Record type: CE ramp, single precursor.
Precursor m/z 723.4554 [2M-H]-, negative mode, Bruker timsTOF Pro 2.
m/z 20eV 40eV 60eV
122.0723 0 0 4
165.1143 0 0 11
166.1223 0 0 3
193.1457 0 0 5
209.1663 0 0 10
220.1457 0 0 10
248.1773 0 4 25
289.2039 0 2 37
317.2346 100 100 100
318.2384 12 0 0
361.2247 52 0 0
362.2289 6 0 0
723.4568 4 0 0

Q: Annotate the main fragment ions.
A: 361.2247 C19H29N4O3-; 317.2346 C18H29N4O-; 289.2039 C16H25N4O-; 165.1143 C8H13N4-
Q: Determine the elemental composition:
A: C19H30N4O3
Q: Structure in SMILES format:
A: CCn1ccnc1CN1CCN(C(=O)C2(C(=O)O)CCCCCC2)CC1
